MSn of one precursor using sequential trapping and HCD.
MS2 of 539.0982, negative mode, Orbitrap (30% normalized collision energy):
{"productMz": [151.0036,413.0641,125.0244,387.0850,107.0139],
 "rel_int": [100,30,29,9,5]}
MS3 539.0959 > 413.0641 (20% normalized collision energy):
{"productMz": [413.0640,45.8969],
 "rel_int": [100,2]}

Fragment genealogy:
C30H19O10- -(C6H6O3)-> C24H13O7-
Adduct: [M-H]-
Formula: C30H20O10
Smiles: O=C1c2c(O)cc(O)cc2OC(c2ccc(O)cc2)C1c1c(O)cc(O)c2c(=O)cc(-c3ccc(O)cc3)oc12
Name: Volkensiflavone
